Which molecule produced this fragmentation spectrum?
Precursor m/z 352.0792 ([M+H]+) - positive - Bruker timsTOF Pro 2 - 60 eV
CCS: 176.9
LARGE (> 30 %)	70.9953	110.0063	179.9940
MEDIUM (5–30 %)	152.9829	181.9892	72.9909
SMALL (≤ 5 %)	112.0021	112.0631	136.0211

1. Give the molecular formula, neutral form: C15H17N3O3S2
2. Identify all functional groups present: ester, lactam, methoxy, tertiary amine, piperazine, thiophene, thiazole
3. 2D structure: COC(=O)CC1C(=O)NCCN1Cc1csc(-c2ccsc2)n1
